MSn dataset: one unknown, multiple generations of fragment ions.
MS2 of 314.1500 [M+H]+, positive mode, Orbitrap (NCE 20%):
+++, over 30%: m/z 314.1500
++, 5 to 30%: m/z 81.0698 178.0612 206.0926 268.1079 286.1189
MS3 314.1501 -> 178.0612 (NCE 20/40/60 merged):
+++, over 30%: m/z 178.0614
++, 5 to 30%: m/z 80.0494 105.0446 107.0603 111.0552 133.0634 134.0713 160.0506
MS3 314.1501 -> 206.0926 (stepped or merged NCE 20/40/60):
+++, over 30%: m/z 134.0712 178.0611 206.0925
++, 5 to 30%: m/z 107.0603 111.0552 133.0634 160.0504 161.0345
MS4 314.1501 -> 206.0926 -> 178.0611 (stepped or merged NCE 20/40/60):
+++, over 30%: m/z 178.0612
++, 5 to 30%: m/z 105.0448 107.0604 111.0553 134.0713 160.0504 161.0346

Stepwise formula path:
C17H20N3O3+ -(C9H12O)-> C8H8N3O2+
C17H20N3O3+ -(C7H8O)-> C10H12N3O2+ -(C2H4)-> C8H8N3O2+
Based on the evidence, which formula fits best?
C17H19N3O3
Canonical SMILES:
CCOC(=O)c1cnn2ccc(NC(=O)C3CC=CCC3)cc12
